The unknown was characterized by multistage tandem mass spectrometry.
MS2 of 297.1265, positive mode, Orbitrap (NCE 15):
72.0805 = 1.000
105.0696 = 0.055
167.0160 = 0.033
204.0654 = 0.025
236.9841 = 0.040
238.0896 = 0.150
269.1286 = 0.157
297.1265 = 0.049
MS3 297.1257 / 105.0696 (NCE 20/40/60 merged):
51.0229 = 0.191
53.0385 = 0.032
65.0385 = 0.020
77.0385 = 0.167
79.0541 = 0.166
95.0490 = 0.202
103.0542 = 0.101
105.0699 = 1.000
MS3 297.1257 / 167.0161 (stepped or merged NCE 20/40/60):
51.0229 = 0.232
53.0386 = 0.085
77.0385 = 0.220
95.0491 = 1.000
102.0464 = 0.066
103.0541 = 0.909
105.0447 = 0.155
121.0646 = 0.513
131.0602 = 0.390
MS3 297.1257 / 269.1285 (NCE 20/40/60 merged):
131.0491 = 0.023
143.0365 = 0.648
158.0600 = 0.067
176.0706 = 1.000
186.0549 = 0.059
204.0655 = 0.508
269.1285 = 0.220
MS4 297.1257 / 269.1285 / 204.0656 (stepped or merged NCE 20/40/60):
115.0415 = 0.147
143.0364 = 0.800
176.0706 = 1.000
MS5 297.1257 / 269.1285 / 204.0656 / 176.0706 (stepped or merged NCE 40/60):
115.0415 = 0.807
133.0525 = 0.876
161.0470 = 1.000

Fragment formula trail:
C14H21N2O3S+, minus C6H12N2O3S gives C8H9+
C14H21N2O3S+, minus C6H14N2O gives C8H7O2S+
adduct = [M+H]+
formula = C14H20N2O3S
smiles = C=Cc1ccc(S(=O)(=O)N(CCC)CC(=O)NC)cc1
